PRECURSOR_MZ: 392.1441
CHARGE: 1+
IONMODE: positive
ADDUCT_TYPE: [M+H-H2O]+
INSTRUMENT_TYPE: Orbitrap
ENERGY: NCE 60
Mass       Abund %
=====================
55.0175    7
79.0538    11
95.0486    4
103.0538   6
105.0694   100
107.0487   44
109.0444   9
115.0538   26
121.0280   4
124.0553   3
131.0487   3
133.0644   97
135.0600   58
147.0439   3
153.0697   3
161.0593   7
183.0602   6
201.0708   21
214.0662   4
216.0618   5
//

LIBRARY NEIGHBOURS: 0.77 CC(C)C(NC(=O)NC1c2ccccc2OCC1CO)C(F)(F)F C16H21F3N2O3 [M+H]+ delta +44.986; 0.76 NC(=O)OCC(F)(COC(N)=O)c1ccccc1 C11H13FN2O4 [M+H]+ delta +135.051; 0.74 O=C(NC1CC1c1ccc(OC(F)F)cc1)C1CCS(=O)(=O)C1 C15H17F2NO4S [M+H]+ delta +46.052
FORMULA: C24H21F2NO3
FRAGMENTS: 135.0600 C9H8F+; 133.0644 C9H9O+; 115.0538 C9H7+; 107.0487 C7H7O+; 105.0694 C8H9+
GROUPS: lactam, phenol, alcohol, benzene ring, aryl fluoride
SMILES: O=C1C(CCC(O)c2ccc(F)cc2)C(c2ccc(O)cc2)N1c1ccc(F)cc1
NAME: 1-(4-Fluorophenyl)-3-(3-(4-fluorophenyl)-3-hydroxypropyl)-4-(4-hydroxyphenyl)azetidin-2-one
